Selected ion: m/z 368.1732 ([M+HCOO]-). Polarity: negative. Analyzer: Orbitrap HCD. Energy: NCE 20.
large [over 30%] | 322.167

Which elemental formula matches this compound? C18H21N5O. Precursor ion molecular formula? C19H22N5O3-. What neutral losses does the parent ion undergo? CH2O2 (formic acid from the adduct) to 322.167. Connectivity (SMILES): CC(C)CC(C(=O)Nc1cccc(-c2ncn[nH]2)c1)n1cccc1.
